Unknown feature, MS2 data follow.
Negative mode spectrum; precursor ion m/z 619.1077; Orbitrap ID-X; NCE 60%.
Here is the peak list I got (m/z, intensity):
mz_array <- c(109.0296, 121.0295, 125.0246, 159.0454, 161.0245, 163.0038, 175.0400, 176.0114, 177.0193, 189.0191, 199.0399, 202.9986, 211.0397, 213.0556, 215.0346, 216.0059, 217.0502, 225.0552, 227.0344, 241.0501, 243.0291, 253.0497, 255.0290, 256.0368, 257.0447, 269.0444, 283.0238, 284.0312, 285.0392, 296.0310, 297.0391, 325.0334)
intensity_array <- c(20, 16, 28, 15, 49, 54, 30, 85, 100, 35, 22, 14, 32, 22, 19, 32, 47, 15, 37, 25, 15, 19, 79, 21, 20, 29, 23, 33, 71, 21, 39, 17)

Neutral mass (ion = [M+HCOO]-): 619.1077 - 44.9982 = 574.1095 Da.
With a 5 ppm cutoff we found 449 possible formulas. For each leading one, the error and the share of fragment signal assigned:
C29H25F3O5S2 -0.1 ppm, 100%
C20H24Cl2N8O8 +0.1 ppm, 100%
C23H19FN6O11 -0.2 ppm, 100%
C23H24F6O8S -0.2 ppm, 100%
C30H22O12 -2.8 ppm, 100%
Fragment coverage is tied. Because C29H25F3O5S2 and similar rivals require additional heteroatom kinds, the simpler C30H22O12 is chosen (-2.8 ppm; RDBE 20).
Observed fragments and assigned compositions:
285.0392 C15H9O6-, loss of C16H14O8
255.0290 C14H7O5-, loss of C17H16O9
217.0502 C12H9O4-, loss of C19H14O10
177.0193 C9H5O4-, loss of C22H18O10
176.0114 C9H4O4-, loss of C22H19O10
163.0038 C8H3O4-, loss of C23H20O10
161.0245 C9H5O3-, loss of C22H18O11
Observed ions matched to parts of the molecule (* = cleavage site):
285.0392 *C(=O)C1(*)c2c(O)cc(O)cc2OC1c1ccc(O)c(O)c1
255.0290 *C1(*)c2c(O)cc(O)cc2OC1c1ccc(O)c(O)c1
Predicted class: Phenylpropanoids and polyketides > 2-arylbenzofuran flavonoids
Which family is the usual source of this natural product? Pinaceae
Structure: c1c(C2Oc3c(c(O)cc4c3C3(C(=O)O4)c4c(O)cc(O)cc4OC3c3ccc(O)c(O)c3)CC2O)ccc(O)c1O (C30H22O12).
